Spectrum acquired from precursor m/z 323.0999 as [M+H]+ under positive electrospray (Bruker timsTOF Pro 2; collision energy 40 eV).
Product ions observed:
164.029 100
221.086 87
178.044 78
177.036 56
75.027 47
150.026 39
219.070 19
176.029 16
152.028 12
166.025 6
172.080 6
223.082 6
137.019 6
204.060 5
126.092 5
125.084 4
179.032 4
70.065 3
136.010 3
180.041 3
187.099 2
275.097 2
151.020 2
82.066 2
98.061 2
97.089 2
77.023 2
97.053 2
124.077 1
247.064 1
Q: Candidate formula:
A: C14H18N4OS2
Q: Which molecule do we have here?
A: 2-(methylsulfanyl)-1-(4-{[1,3]thiazolo[5,4-b]pyridin-2-yl}piperazin-1-yl)propan-1-one
Q: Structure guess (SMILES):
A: CSC(C)C(=O)N1CCN(c2nc3cccnc3s2)CC1
